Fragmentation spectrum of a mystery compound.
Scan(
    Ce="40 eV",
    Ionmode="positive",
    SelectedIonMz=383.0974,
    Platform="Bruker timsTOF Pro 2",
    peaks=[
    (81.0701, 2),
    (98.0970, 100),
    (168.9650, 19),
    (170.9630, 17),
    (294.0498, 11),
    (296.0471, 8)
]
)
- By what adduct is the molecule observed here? [M+H]+
- What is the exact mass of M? 382.0892
- Formula, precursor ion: C17H24BrN2O3+
- Major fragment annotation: 294.0498 C14H17BrNO+, 168.9650 C7H6Br+, 98.0970 C6H12N+
- State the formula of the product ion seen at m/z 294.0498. C14H17BrNO+
- Precursor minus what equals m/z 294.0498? C3H7NO2
- Candidate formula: C17H23BrN2O3
- How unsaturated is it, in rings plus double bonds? 7
- What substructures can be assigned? carboxylic acid, amide, tertiary amine, benzene ring, aryl bromide
- Structure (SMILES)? CN(CC(=O)O)C1CCCN(C(=O)Cc2ccccc2Br)CC1
